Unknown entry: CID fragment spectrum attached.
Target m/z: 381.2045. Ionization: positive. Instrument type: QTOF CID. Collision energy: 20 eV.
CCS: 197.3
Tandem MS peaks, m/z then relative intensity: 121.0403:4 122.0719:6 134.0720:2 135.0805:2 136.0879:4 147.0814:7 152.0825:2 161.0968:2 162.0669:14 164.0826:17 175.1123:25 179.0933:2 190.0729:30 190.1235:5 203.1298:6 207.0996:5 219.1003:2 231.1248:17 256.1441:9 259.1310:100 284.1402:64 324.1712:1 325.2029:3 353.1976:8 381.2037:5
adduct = [M+H]+
formula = C20H24N6O2
smiles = CCOc1ccc(C2CCCN2C(=O)c2nnn(-c3ccn(C)n3)c2C)cc1
